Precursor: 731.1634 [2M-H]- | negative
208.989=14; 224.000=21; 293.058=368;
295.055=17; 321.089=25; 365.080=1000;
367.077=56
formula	C14H17F3N2O4S
precursor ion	C28H33F6N4O8S2-
smiles	O=C(O)CCN1CCN(S(=O)(=O)c2cccc(C(F)(F)F)c2)CC1
instrument	Bruker timsTOF Pro 2
collision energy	20/40/60 eV combined
ccs	236.6
